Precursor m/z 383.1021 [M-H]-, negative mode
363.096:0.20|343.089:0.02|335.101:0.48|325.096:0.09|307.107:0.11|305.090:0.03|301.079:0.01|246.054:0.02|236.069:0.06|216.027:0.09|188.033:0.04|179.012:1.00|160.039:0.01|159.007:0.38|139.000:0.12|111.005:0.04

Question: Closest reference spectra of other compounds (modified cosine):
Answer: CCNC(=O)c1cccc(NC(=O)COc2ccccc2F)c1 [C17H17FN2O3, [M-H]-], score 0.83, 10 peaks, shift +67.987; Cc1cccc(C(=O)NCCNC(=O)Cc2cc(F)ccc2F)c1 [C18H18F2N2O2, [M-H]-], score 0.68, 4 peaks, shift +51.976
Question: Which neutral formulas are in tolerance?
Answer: C18H16F4N2O3 (-0.9 ppm), C14H24O10S (+0.9 ppm), C10H19Cl2FN10O (-2.8 ppm); 160 CHNOPSFCl formulas within 10 ppm
Question: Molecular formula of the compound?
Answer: C18H16F4N2O3
Question: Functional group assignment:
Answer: amide; benzene ring; trifluoromethyl; aryl fluoride
Question: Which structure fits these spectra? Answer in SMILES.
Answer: CCNC(=O)c1cccc(NC(=O)COc2ccc(C(F)(F)F)cc2F)c1
Question: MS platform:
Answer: Bruker timsTOF Pro 2
Question: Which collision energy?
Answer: stepped 20/40/60 eV
Question: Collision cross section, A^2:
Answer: 198.1
